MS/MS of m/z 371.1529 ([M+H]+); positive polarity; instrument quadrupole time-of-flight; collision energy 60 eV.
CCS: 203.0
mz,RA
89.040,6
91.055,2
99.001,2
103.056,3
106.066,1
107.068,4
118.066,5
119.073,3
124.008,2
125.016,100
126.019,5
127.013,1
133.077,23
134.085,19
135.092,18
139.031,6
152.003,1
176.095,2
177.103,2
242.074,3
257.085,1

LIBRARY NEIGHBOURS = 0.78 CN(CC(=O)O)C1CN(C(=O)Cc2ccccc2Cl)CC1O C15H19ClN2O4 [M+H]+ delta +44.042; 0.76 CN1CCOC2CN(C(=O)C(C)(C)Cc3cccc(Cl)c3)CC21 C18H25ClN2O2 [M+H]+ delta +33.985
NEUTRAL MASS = 370.1448
FORMULA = C21H23ClN2O2
FRAGMENTS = 242.074 C15H13ClN+; 135.092 C8H11N2+; 134.085 C8H10N2+; 133.077 C8H9N2+; 125.016 C7H6Cl+; 118.066 C8H8N+; 103.056 C8H7+; 89.040 C7H5+
DIAGNOSTIC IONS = 125.016 = chlorobenzyl
RDBE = 11
SMILES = O=C(Nc1ccc2c(c1)CCN2C(C)=O)C(c1ccc(Cl)cc1)C(C)C
